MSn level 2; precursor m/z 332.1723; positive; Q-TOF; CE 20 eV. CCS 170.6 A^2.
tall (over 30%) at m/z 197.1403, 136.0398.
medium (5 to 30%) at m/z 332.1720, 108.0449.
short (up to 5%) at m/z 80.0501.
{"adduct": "[M+H]+", "neutral_mass": "331.1644", "formula": "C16H21N5O3", "smiles": "CCCc1n[nH]c(C2CN(C(=O)Cn3ccccc3=O)CCO2)n1"}
